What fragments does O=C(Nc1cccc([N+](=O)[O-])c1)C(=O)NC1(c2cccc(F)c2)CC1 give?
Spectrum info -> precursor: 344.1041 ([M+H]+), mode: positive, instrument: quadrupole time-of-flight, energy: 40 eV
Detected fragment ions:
30-100%:
115.0551,135.0616,152.0879
5-30%:
109.0451,133.0460,137.0358,160.0568,165.0298,178.0671
0-5%:
75.0231,93.0581,122.0400
Collision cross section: 184.4
